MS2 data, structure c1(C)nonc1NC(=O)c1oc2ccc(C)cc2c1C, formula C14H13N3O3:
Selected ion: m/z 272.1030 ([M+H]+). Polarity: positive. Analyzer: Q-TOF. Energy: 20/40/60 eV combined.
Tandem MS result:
91.055	22
115.055	30	C9H7+
117.070	21	C9H9+
119.086	8	C9H11+
126.030	3	C4H4N3O2+
128.063	4	C10H8+
129.069	3	C10H9+
145.065	4	C10H9O+
147.081	15	C10H11O+
172.076	3	C11H10NO+
173.060	100	C11H9O2+
215.082	3
242.106	4
272.103	10	C14H14N3O3+
CCS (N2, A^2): 159.5
